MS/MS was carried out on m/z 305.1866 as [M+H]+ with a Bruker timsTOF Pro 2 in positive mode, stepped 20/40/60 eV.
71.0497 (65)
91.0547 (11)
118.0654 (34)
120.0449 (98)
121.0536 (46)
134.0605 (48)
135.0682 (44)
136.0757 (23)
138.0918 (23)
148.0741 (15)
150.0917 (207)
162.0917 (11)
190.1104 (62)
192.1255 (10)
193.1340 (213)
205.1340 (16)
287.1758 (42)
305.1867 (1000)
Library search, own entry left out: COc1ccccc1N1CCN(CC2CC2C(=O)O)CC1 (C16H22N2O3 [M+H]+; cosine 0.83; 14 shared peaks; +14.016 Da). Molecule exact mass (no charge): 304.1787. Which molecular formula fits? C17H24N2O3. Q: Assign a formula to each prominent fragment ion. 193.1340 C11H17N2O+; 190.1104 C11H14N2O+; 150.0917 C9H12NO+; 120.0449 C7H6NO+; 71.0497 C4H7O+. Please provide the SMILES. COc1ccccc1N1CCN(CC2(CC(=O)O)CC2)CC1. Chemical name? 2-(1-{[4-(2-methoxyphenyl)piperazin-1-yl]methyl}cyclopropyl)acetic acid.
